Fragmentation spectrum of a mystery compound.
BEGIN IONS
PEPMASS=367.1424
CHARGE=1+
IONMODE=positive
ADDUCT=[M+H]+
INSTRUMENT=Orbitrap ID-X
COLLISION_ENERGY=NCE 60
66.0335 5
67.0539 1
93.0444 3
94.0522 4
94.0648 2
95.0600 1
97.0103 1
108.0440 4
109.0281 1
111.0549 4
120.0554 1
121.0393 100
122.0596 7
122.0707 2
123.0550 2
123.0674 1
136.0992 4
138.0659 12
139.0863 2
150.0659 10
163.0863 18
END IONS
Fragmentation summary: 163.0863 C9H11N2O+, 150.0659 C7H8N3O+, 122.0596 C7H8NO+, 121.0393 C6H5N2O+, 66.0335 C4H4N+. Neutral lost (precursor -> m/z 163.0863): C7H12N2O3S. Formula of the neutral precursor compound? C16H22N4O4S. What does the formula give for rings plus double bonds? 8. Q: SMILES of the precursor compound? C12(CN(C(=O)c3ccc(NC(C)C)nc3)C1)C(C(N)=O)CCS2(=O)=O.
